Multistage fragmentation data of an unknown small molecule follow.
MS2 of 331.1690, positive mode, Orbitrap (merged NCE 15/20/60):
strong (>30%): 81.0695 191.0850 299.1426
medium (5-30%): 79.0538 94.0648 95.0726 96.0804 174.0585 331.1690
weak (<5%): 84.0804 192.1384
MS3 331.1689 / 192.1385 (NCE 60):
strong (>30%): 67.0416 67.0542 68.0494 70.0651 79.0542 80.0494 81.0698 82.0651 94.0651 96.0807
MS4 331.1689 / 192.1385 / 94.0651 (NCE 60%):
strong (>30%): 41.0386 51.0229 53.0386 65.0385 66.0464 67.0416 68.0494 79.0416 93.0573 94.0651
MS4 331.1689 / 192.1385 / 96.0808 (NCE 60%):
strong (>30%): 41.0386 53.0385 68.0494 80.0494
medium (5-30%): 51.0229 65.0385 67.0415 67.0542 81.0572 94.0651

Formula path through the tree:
C15H27N2O4S+, minus C3H9NO3S gives C12H18NO+, minus C6H10O gives C6H8N+
C15H27N2O4S+, minus C3H9NO3S gives C12H18NO+, minus C6H8O gives C6H10N+
adduct	[M+H]+
formula	C15H26N2O4S
smiles	COC1(CNC(=O)C2CC=CCC2)CCN(S(C)(=O)=O)CC1
